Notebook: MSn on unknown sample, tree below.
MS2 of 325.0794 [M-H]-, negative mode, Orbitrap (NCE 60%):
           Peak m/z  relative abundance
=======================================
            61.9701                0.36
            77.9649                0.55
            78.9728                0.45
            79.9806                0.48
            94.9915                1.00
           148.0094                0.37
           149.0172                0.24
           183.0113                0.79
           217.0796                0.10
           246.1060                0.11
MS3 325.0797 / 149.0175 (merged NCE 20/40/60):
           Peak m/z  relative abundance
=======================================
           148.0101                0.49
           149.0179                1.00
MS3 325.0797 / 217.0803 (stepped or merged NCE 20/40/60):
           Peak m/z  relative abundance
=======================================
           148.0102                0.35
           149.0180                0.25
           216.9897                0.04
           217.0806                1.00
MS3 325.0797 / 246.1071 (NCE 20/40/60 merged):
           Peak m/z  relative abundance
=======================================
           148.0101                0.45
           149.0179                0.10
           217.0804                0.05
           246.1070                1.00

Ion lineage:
C13H17N4O2S2-, minus C6H12N2O2S gives C7H5N2S-
C13H17N4O2S2-, minus CH4N2O2S gives C12H13N2S-
C13H17N4O2S2-, minus HNO2S gives C13H16N3S-
formula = C13H18N4O2S2
smiles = C1(CNS(N)(=O)=O)CCCN(c2nc3ccccc3s2)C1
